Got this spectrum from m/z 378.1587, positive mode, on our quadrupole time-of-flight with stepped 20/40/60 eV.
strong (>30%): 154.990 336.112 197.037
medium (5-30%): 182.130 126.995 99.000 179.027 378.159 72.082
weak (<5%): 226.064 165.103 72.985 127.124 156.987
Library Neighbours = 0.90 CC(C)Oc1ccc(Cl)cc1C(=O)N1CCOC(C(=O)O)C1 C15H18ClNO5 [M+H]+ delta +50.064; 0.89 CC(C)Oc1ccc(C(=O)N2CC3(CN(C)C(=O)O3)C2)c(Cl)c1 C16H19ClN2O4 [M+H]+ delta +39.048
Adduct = [M+H]+
Candidate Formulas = C19H24ClN3O3 (+2.1 ppm), C14H24ClF4N3O2 (+5.6 ppm), C14H20N9O2P (+9.7 ppm); 96 CHNOPSFCl formulas within 10 ppm
Formula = C19H24ClN3O3
Precursor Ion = C19H25ClN3O3+
Groups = amide, benzene ring, aryl chloride
Smiles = CC(C)Oc1ccc(Cl)cc1C(=O)NC(c1nc(C2CC2)no1)C(C)C
Name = 5-chloro-N-[1-(3-cyclopropyl-1,2,4-oxadiazol-5-yl)-2-methylpropyl]-2-(propan-2-yloxy)benzamide
